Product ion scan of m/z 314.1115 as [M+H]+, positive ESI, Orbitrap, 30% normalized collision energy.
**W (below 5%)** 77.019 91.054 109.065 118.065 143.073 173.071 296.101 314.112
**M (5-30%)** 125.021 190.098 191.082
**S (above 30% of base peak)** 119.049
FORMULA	C14H14F3N3O2
CLASS	Oxadiazoles
SMILES	Cc1cccc(-c2nc(CNC(=O)CCC(F)(F)F)no2)c1
